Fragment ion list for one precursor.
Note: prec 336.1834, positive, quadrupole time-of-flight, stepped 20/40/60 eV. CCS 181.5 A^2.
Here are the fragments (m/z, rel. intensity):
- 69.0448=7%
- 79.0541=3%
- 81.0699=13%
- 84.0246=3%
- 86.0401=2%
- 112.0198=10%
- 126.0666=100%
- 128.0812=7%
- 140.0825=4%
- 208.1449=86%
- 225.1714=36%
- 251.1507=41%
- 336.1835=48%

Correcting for [M+H]+, the parent compound comes out at 336.1834 - 1.0073 = 335.1761 Da.
Taking C16H22FN5O2 from the 26 candidates at 10 ppm (+1.1 ppm error, RDBE 8).
So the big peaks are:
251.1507 C12H19N4O2+, loss of C4H4FN
225.1714 C11H21N4O+, loss of C5H2FNO
208.1449 C11H18N3O+, loss of C5H5FN2O
128.0812 C5H10N3O+, loss of C11H13FN2O
126.0666 C5H8N3O+, loss of C11H15FN2O
112.0198 C5H3FNO+, loss of C11H20N4O
84.0246 C4H3FN+, loss of C12H20N4O2
81.0699 C6H9+, loss of C10H14FN5O2
79.0541 C6H7+, loss of C10H16FN5O2
Our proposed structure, Cn1nc(CC2CCCCC2NC(=O)c2cc(F)c[nH]2)n(C)c1=O, matches the formula C16H22FN5O2.
Remember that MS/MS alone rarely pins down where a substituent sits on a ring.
